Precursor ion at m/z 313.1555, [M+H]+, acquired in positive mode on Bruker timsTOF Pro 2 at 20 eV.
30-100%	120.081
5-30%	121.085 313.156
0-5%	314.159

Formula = C18H20N2O3
Fragments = 120.081 C8H10N+
Rdbe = 10
Smiles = COC(=O)c1ccc(CNC(=O)CN(C)c2ccccc2)cc1
Name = methyl 4-({2-[methyl(phenyl)amino]acetamido}methyl)benzoate
